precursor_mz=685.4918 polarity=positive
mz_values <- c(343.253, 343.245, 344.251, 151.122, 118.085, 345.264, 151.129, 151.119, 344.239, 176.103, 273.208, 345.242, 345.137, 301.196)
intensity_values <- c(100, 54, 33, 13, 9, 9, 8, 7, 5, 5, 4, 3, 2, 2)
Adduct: [2M+H]+
Formula: C20H30N4O
Rdbe: 8
Name: 2-methyl-N-{4-[({1-[5-methyl-1-(propan-2-yl)-1H-pyrazol-4-yl]ethyl}amino)methyl]phenyl}propanamide
Smiles: Cc1c(C(C)NCc2ccc(NC(=O)C(C)C)cc2)cnn1C(C)C
Instrument: Bruker timsTOF Pro 2
Collision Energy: 40 eV
Ccs: 284.5
